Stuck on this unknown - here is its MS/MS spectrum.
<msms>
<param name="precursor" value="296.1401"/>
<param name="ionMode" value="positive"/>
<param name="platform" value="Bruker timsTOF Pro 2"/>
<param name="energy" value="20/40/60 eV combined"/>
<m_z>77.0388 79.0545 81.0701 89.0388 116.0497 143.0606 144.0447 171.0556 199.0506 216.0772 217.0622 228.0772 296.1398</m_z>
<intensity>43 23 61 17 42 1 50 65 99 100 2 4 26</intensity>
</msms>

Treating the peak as [M+H-H2O]+ leaves a neutral of 296.1401 + 17.0033 = 313.1434 Da.
Only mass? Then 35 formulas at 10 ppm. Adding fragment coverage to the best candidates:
C9H21ClFN7O2 +1.5 ppm, 70%
C8H21FN7O3P +2.0 ppm, 88%
C17H19N3O3 +2.4 ppm, 100%
C11H20N7O2P +5.7 ppm, 60%
C10H16FN9O2 +7.3 ppm, 60%
C17H19N3O3 was retained as the molecular formula: +2.4 ppm, RDBE 10, best fragment agreement.
Observed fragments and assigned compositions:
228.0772 C12H10N3O2+, loss of C5H8
216.0772 C11H10N3O2+, loss of C6H8
199.0506 C11H7N2O2+, loss of C6H11N
171.0556 C10H7N2O+, loss of C7H11NO
81.0701 C6H9+, loss of C11H9N3O2
79.0545 C6H7+, loss of C11H11N3O2
77.0388 C6H5+, loss of C11H13N3O2; phenyl
Which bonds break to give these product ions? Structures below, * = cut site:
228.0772 *CNC(=O)c1cnc(Oc2ccccc2)cn1
216.0772 *NC(=O)c1cnc(Oc2ccccc2)cn1
199.0506 *C(=O)c1cnc(Oc2ccccc2)cn1
171.0556 *c1cnc(Oc2ccccc2)cn1
Taken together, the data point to O=C(NCC1(O)CCCC1)c1cnc(Oc2ccccc2)cn1 (C17H19N3O3).
